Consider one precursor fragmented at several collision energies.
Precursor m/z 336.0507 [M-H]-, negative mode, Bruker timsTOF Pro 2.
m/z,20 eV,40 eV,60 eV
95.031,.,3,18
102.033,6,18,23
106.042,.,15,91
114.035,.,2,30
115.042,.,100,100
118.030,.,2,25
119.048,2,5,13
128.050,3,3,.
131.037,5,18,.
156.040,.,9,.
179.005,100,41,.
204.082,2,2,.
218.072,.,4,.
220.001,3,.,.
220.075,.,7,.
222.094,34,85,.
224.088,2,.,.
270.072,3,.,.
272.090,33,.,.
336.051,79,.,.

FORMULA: C16H13F2NO3S
SMILES: C(#N)c1cccc(CS(=O)(=O)Cc2cccc(OC(F)F)c2)c1
